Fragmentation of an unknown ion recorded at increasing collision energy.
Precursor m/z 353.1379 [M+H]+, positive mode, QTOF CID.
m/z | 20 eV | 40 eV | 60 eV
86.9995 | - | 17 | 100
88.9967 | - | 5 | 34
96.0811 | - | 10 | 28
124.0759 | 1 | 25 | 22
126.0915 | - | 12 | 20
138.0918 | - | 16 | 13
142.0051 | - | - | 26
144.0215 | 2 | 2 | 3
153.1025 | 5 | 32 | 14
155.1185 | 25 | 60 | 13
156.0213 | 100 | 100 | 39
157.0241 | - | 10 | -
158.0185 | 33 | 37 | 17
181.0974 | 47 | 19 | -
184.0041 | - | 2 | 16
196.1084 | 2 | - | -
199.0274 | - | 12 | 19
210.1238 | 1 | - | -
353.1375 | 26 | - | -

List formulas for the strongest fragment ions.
199.0274 C8H8ClN2O2+; 181.0974 C9H13N2O2+; 156.0213 C7H7ClNO+; 155.1185 C8H15N2O+; 153.1025 C8H13N2O+; 142.0051 C6H5ClNO+; 138.0918 C8H12NO+; 126.0915 C7H12NO+
Which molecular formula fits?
C16H21ClN4O3
Enter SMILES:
COc1ncc(CNC(=O)N2CCCC3C(=O)N(C)CC32)cc1Cl
